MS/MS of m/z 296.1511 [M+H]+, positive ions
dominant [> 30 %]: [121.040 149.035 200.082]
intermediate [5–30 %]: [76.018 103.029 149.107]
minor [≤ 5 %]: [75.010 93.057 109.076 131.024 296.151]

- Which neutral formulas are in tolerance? C13H26FNOS2 (-0.5 ppm), C16H17N5O (+1.7 ppm), C13H18FN5O2 (-2.1 ppm), C16H25NS2 (+3.3 ppm), C14H22N3O2P (-3.9 ppm); 10 CHNOPSFCl formulas within 5 ppm
- MolecularFormula: C16H17N5O
- Write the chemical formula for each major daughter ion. 200.082 C11H10N3O+, 149.107 C9H13N2+, 121.040 C6H5N2O+, 103.029 C6H3N2+, 76.018 C5H2N+
- Functional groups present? amide; nitrile; pyridine; pyrrolidine; pyrazole
- Top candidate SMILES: Cc1n[nH]c(C)c1C1CCCN1C(=O)c1ccc(C#N)cn1
- Instrument: Orbitrap ID-X, MSn scans merged into one pseudo-MS2
- Energy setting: NCE 20/30/40/60 merged
